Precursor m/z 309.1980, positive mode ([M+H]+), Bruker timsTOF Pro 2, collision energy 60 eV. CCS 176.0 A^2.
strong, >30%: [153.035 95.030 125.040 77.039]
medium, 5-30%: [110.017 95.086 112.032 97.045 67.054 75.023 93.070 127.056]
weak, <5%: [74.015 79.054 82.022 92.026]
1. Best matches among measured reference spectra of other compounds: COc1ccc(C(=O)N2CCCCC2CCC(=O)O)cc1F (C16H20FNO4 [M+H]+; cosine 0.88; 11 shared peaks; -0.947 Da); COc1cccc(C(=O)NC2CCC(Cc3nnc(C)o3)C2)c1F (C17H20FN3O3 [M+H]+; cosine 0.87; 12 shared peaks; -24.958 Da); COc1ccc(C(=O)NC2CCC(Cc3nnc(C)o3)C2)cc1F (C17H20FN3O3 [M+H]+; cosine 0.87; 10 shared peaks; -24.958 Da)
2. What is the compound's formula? C17H25FN2O2
3. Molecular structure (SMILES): COc1ccc(C(=O)NCC2(N(C)C)CCCCC2)cc1F
